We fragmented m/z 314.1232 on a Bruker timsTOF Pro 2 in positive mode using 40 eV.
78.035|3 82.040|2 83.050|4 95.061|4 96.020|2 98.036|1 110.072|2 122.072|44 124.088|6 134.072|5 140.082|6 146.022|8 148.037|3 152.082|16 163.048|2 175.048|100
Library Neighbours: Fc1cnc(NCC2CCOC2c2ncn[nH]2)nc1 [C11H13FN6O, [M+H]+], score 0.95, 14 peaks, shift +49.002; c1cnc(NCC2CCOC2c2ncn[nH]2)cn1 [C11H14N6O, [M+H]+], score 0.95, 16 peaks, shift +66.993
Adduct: [M+H]+
Formula: C13H14F3N5O
Precursor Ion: C13H15F3N5O+
Smiles: FC(F)(F)c1ccc(NCC2CCOC2c2ncn[nH]2)nc1
